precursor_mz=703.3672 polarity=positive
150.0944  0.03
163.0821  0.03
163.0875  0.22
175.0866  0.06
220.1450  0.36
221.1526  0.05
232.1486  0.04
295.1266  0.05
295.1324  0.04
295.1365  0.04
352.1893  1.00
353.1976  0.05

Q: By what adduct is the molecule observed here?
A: [2M+H]+
Q: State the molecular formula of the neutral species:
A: C18H21N7O
Q: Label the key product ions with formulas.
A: 352.1893 C18H22N7O+, 220.1450 C12H18N3O+, 163.0875 C9H11N2O+
Q: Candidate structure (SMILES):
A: Cn1ccnc1C1C(CNc2nccc(C#N)n2)CCC(=O)N1C1CC1
Q: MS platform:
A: Bruker timsTOF Pro 2
Q: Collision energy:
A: stepped 20/40/60 eV
Q: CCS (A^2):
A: 256.6
